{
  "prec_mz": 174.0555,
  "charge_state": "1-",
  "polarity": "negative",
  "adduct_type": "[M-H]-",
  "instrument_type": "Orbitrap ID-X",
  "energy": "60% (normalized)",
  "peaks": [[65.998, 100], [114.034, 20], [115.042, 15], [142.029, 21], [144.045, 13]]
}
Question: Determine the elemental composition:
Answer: C10H9NO2
Question: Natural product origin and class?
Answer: Alkaloids > Tryptophan alkaloids
Question: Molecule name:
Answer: Methyl indole-3-carboxylate
Question: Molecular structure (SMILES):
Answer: COC(=O)c1c[nH]c2ccccc12
